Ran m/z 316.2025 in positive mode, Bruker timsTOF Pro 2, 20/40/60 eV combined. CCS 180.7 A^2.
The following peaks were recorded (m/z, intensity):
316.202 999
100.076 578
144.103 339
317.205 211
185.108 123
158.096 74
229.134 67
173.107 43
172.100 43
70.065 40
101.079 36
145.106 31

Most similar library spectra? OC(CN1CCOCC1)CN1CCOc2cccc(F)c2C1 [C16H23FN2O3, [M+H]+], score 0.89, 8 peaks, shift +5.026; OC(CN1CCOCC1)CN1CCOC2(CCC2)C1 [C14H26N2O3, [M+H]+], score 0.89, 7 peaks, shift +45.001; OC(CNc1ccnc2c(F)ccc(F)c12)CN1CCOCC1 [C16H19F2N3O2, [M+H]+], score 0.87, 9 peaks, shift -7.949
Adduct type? [M+H]+
Mass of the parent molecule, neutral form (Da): 315.1947
Deduce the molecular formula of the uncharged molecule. C18H25N3O2
What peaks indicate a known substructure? 100.076 = methylene-morpholinium
Proposed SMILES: Cc1nc2ccccc2c(NCC(O)CN2CCOCC2)c1C
Exam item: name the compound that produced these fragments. 1-[(2,3-dimethylquinolin-4-yl)amino]-3-(morpholin-4-yl)propan-2-ol
